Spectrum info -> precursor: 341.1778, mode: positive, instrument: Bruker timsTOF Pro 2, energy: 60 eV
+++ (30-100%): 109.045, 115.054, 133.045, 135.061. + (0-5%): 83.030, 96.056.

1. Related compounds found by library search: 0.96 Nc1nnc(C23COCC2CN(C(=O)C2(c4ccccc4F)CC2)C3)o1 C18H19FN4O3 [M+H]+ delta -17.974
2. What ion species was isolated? [M+H]+
3. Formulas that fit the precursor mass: C19H21FN4O (+1.7 ppm), C19H29FS2 (+3.1 ppm), C12H18F2N10 (+6.3 ppm), C21H24O4 (+9.0 ppm); 43 CHNOPSFCl formulas within 10 ppm
4. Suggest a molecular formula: C19H21FN4O
5. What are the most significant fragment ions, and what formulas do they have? 135.061 C9H8F+, 133.045 C9H6F+, 115.054 C9H7+, 109.045 C7H6F+
6. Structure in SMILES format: O=C(N1CCC(Nc2cccnn2)CC1)C1(c2ccc(F)cc2)CC1
7. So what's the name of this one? N-{1-[1-(4-fluorophenyl)cyclopropanecarbonyl]piperidin-4-yl}pyridazin-3-amine
